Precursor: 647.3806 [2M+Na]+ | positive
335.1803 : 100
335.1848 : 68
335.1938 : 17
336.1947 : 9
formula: C18H24N4O
precursor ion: C36H48N8NaO2+
fragments: 335.1848 C18H24N4NaO+
rdbe: 9
instrument: Bruker timsTOF Pro 2
collision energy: 40 eV
ccs: 251.2
